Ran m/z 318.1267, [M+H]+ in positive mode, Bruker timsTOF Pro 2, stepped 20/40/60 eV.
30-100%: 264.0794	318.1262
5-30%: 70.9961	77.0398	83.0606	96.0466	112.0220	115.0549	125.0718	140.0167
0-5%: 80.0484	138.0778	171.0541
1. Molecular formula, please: C16H19N3O2S
2. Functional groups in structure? amide, pyridine, thiazole
3. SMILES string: Cc1nc(CC(=O)NCc2ccnc(OCC3CC3)c2)cs1
